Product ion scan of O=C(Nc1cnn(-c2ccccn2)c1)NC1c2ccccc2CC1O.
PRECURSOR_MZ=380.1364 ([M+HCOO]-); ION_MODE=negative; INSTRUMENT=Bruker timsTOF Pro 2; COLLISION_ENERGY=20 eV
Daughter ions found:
# 30-100%
334.1309 [C18H16N5O2-] 174.0557 [C10H8NO2-] 316.1199 [C18H14N5O-]
# 5-30%
130.0653 [C9H8N-] 148.0763 [C9H10NO-] 156.0454 [C10H6NO-]
# 0-5%
159.0672 [C8H7N4-] 146.0616 [C9H8NO-]
